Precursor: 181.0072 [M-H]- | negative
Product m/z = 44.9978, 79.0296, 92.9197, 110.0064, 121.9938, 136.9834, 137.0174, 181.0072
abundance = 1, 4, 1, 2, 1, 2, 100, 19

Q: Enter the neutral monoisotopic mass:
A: 182.0150
Q: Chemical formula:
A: C7H6N2O2S
Q: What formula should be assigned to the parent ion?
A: C7H5N2O2S-
Q: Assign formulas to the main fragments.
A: 137.0174 C6H5N2S-
Q: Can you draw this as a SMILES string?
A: Cc1nc2sccn2c1C(=O)O
Q: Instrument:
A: Orbitrap ID-X
Q: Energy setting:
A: merged NCE 15/20/60
